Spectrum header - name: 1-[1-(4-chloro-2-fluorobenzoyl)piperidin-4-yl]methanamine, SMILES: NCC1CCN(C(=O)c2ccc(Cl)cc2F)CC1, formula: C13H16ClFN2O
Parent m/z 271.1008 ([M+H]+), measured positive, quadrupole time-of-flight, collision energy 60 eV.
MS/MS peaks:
**intense [above 30% of base peak]** 108.9845; 128.9909
**moderate [5-30%]** 74.0159
**faint [below 5%]** 93.0140; 94.0220
